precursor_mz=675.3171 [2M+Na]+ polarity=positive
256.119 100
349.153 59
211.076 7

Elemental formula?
C19H22N2O3
Write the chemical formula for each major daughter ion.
349.153 C19H22N2NaO3+, 211.076 C14H11O2+
Identify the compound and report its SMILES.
CN(C)C(=O)CN(C)C(=O)c1ccc(COc2ccccc2)cc1
Which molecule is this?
N,N-dimethyl-2-{N-methyl-1-[4-(phenoxymethyl)phenyl]formamido}acetamide
MS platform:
Bruker timsTOF Pro 2
Which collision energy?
60 eV
Collision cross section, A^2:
265.5
